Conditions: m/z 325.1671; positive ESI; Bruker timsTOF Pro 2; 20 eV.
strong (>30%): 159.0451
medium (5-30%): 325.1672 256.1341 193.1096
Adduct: [M+H]+
Formula: C18H20N4O2
Fragments: 256.1341 C16H18NO2+; 193.1096 C9H13N4O+; 159.0451 C10H7O2+
Smiles: Cc1oc2ccccc2c1C(=O)N1CCCC(Cn2cncn2)C1
